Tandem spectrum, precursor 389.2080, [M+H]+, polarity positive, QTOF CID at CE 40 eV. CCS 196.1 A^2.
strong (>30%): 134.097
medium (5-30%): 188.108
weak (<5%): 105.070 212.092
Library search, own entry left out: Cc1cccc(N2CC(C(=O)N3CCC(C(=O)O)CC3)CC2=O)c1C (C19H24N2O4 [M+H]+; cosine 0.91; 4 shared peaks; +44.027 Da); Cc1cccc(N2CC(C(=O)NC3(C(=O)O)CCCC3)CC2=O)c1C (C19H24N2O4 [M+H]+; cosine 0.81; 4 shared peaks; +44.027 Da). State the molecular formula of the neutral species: C21H28N2O5. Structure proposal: Cc1cccc(N2CC(C(=O)N(CCC(=O)O)C3CCOCC3)CC2=O)c1C.
